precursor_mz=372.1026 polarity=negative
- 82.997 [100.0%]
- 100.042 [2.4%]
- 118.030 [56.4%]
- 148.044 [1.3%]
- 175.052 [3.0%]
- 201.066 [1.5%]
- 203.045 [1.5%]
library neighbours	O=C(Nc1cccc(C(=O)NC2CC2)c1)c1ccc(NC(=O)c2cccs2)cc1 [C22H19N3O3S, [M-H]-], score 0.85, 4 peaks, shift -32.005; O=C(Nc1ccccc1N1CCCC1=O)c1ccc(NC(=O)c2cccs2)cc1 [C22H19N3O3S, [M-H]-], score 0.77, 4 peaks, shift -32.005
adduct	[M-H]-
candidate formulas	C18H16F5NO2 (-0.7 ppm), C18H19N3O4S (+0.7 ppm), C26H15NO2 (-1.1 ppm), C11H13F6N7O (+3.5 ppm); 110 CHNOPSFCl formulas within 10 ppm
formula	C18H19N3O4S
fragments	175.052 C9H7N2O2-; 118.030 C7H4NO-; 82.997 C4H3S-
groups	amide, benzene ring, morpholine, thiophene
smiles	CNC(=O)C1CN(C(=O)c2cccc(NC(=O)c3cccs3)c2)CCO1
name	N-methyl-4-[3-(thiophene-2-amido)benzoyl]morpholine-2-carboxamide
instrument	Bruker timsTOF Pro 2
collision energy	60 eV
ccs	186.0
